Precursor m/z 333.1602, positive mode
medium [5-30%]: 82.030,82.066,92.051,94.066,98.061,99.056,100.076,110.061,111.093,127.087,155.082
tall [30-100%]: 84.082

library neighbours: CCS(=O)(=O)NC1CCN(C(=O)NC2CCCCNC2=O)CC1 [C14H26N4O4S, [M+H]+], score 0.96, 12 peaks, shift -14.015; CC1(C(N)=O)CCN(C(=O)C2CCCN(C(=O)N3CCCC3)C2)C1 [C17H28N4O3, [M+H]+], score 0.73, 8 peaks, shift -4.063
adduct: [M+H]+
formula: C13H24N4O4S
precursor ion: C13H25N4O4S+
fragments: 155.082 C7H11N2O2+, 111.093 C6H11N2+, 84.082 C5H10N+
smiles: CS(=O)(=O)NC1CCN(C(=O)NC2CCCCNC2=O)CC1
instrument: Bruker timsTOF Pro 2
collision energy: 60 eV
ccs: 170.7
